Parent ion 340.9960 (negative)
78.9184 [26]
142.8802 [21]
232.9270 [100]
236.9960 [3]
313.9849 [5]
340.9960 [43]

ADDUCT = [M-H]-
FORMULA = C13H15BrN2O2S
NEUTRAL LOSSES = CHN (hydrogen cyanide) to 313.9849
SMILES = Cc1cccc(S(=O)(=O)NC2(C#N)CC2(C)C)c1Br
INSTRUMENT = Orbitrap ID-X
COLLISION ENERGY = NCE 20
